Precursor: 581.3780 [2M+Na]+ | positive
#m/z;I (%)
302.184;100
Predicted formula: C15H25N3O2
Can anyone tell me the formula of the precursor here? C30H50N6NaO4+
Annotate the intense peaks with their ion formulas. 302.184 C15H25N3NaO2+
How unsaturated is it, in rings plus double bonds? 5
Instrument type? Bruker timsTOF Pro 2
Energy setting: 20 eV
Collision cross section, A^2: 243.4
